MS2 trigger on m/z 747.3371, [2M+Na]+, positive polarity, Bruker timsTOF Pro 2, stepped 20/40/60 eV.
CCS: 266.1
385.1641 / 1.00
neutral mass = 362.1743
formula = C21H22N4O2
precursor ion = C42H44N8NaO4+
fragments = 385.1641 C21H22N4NaO2+
